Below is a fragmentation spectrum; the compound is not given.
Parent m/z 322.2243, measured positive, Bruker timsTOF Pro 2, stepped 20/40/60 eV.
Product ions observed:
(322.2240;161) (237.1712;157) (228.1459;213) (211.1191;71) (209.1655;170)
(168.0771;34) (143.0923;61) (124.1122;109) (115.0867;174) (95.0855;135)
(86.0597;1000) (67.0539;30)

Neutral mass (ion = [M+H]+): 322.2243 - 1.0073 = 321.2170 Da.
There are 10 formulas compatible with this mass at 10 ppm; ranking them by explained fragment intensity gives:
C16H27N5O2 +1.7 ppm, 97%
C13H28FN5O3 -1.9 ppm, 67%
C14H32N3O3P -3.4 ppm, 67%
C13H31N5O2S -8.8 ppm, 67%
Formula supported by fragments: C16H27N5O2, +1.7 ppm, RDBE 6.
Taking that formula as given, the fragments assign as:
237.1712 C12H21N4O+, loss of C4H7NO
228.1459 C9H18N5O2+, loss of C7H10
211.1191 C9H15N4O2+, loss of C7H13N
209.1655 C12H21N2O+, loss of C4H7N3O
143.0923 C5H11N4O+, loss of C11H17NO
124.1122 C8H14N+, loss of C8H14N4O2
115.0867 C5H11N2O+, loss of C11H17N3O
95.0855 C7H11+, loss of C9H17N5O2
86.0597 C4H8NO+, loss of C12H20N4O
It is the C16H27N5O2 compound drawn as CC(=O)N1CCN(Cc2nc(N(C)C)no2)CC12CCCCC2.
